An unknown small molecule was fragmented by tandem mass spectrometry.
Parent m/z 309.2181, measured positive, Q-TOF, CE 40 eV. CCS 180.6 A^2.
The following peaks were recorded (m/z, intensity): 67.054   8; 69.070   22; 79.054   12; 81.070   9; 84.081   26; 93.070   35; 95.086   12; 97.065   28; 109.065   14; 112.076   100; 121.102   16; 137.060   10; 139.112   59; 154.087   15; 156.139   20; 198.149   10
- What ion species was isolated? [M+H]+
- Ion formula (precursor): C17H29N2O3+
- Formula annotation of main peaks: 139.112 C9H15O+; 112.076 C6H10NO+; 97.065 C6H9O+; 93.070 C7H9+; 84.081 C5H10N+
- Fragment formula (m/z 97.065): C6H9O+
- Which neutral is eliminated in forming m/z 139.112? C8H14N2O2
- Predicted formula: C17H28N2O3
- Any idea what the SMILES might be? CC1(C)C(NC(=O)CC2CCCCC(=O)N2)C2CCCOC21
- Substance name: N-{8,8-dimethyl-2-oxabicyclo[4.2.0]octan-7-yl}-2-(7-oxoazepan-2-yl)acetamide
